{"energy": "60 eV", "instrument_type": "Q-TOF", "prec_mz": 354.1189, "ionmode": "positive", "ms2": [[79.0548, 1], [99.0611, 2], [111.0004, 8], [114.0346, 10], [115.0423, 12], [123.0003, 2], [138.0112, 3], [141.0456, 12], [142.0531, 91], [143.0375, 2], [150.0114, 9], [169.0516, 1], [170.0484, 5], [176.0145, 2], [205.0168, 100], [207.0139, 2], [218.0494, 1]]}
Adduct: [M+H]+
Formula: C17H18ClF2N3O
Smiles: CN(C(=O)c1ccn(-c2ccccc2Cl)n1)C1CCC(F)(F)CC1
